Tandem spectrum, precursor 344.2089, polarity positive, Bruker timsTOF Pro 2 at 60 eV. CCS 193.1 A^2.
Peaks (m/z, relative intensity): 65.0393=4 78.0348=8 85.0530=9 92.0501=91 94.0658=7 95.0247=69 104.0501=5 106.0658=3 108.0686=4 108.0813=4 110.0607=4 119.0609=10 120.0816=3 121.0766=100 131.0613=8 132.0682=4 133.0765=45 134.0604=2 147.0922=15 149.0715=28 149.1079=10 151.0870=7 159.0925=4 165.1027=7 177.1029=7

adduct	[M+H]+
formula	C18H25N5O2
smiles	CC(C)Cn1cc(C(=O)NCc2cccnc2N2CCOCC2)cn1
name	1-(2-methylpropyl)-N-{[2-(morpholin-4-yl)pyridin-3-yl]methyl}-1H-pyrazole-4-carboxamide
